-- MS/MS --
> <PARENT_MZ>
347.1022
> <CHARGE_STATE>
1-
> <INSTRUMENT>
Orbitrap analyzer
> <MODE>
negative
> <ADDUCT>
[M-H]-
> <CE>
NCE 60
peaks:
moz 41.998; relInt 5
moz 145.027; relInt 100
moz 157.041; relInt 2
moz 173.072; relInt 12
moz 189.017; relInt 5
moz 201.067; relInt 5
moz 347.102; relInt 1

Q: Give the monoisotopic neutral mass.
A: 348.1086
Q: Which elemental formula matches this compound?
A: C18H15F3N2O2
Q: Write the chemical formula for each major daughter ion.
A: 201.067 C11H9N2O2-; 173.072 C10H9N2O-; 145.027 C7H4F3-; 41.998 CNO-
Q: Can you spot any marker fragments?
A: 41.998 = cyanate
Q: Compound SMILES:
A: O=C(Nc1cccc(N2CCCC2=O)c1)c1ccc(C(F)(F)F)cc1
